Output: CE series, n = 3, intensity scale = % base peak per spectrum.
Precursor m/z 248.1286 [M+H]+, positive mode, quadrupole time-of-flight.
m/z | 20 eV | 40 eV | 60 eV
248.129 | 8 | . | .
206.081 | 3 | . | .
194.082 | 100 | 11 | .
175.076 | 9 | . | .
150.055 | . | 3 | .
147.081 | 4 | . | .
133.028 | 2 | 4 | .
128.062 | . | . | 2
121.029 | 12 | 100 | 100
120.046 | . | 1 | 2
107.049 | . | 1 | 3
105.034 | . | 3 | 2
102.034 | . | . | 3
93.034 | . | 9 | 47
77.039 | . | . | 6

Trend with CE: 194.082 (C10H12NO3+) dominant early, 121.029 (C7H5O2+) dominant late.
formula: C14H17NO3
name: 1-[2-(cyclopropylmethoxy)benzoyl]azetidin-3-ol
smiles: OC1CN(C(=O)c2ccccc2OCC2CC2)C1
